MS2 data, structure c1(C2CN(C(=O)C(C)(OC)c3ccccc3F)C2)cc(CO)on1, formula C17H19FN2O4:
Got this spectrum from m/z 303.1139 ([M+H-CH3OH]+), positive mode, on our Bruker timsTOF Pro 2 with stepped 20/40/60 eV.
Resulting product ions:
moz=73.0073; rel_int=4
moz=75.0258; rel_int=15
moz=93.0586; rel_int=5
moz=101.0406; rel_int=26
moz=115.0548; rel_int=5
moz=117.0583; rel_int=13
moz=121.0454; rel_int=99
moz=130.0645; rel_int=54
moz=132.0811; rel_int=100
moz=275.1166; rel_int=4
moz=303.1146; rel_int=26
CCS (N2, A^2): 175.2
